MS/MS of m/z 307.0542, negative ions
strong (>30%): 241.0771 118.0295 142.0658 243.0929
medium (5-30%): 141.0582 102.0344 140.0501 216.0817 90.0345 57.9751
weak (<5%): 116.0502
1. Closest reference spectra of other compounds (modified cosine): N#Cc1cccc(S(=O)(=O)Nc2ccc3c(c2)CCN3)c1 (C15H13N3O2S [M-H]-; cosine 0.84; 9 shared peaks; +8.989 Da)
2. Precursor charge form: [M-H]-
3. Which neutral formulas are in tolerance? C16H14ClFO3 (-0.2 ppm), C17H12N2O2S (-1.5 ppm), C10H14F5O3P (+4.6 ppm); 36 CHNOPSFCl formulas within 5 ppm
4. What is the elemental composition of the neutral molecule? C17H12N2O2S
5. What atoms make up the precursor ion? C17H11N2O2S-
6. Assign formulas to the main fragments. 142.0658 C10H8N-, 141.0582 C10H7N-, 140.0501 C10H6N-, 102.0344 C7H4N-
7. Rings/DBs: 13
8. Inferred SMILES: N#Cc1ccc(S(=O)(=O)Nc2cccc3ccccc23)cc1
9. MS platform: Orbitrap ID-X
10. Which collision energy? NCE 60%
